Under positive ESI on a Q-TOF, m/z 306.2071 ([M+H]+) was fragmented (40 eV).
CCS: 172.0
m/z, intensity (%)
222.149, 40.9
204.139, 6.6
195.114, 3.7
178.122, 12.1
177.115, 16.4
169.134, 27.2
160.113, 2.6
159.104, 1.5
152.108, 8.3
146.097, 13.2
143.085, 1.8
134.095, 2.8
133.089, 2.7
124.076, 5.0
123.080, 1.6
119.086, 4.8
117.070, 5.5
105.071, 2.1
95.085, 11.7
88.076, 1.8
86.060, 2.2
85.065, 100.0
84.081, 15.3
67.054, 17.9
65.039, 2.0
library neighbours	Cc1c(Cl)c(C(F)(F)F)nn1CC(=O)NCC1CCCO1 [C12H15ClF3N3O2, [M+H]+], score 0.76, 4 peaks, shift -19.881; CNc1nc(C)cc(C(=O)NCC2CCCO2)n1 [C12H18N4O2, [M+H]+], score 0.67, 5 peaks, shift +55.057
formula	C18H27NO3
precursor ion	C18H28NO3+
rdbe	6
groups	tertiary amine; benzene ring; morpholine
smiles	c1(C)ccccc1C1CN(CCOC2CCCCO2)CCO1
